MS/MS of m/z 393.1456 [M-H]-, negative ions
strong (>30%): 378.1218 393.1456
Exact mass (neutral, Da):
394.1529
Anyone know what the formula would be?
C22H22N2O5
Neutral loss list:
CH3 (a methyl radical) to 378.1218
Inferred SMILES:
o1cccc1C(=O)Nc1ccc(OC)c(NC(=O)c2cccc(OCCC)c2)c1
Instrument:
Orbitrap ID-X
Collision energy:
NCE 20
